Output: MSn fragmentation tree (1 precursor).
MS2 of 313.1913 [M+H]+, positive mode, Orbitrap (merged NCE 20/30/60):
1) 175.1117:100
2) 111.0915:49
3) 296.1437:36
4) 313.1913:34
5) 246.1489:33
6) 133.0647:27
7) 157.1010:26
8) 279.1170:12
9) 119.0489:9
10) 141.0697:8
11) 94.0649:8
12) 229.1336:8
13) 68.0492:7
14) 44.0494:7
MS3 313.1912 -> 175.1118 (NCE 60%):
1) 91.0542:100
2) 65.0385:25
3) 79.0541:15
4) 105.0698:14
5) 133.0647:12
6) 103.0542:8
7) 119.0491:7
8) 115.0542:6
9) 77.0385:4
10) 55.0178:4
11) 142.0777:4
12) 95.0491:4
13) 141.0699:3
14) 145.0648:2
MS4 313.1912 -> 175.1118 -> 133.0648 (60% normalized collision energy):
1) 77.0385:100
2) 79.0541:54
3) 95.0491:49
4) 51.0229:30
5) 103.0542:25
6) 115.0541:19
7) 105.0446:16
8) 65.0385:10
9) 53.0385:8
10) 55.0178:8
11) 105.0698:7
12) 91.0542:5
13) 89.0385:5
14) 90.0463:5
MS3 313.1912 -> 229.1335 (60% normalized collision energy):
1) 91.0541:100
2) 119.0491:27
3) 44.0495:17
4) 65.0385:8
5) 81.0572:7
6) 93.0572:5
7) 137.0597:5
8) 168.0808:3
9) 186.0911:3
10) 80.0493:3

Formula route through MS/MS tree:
C19H25N2O2+ -(C7H10N2O)-> C12H15O+ -(C3H6)-> C9H9O+
C19H25N2O2+ -(C5H8O)-> C14H17N2O+
- Which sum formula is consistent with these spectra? C19H24N2O2
- What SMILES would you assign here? CC1(C)CCc2cc(CC(=O)NCCn3cccc3)ccc2O1
